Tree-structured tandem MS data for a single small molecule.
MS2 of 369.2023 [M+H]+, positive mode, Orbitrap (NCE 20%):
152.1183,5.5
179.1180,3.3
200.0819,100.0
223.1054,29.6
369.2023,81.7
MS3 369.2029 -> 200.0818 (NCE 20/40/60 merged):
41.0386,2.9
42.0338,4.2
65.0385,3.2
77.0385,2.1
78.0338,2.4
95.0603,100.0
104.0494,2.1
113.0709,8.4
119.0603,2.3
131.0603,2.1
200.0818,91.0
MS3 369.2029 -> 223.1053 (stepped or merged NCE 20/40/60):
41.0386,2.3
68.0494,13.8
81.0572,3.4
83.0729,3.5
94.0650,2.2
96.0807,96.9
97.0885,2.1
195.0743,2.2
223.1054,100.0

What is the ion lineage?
C19H25N6O2+ -(C8H15N3O)-> C11H10N3O+
{"formula": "C19H24N6O2", "smiles": "Cc1cc(C)n(-c2ccc(C(=O)N3CCC(N4CCNC4=O)CC3)cn2)n1"}
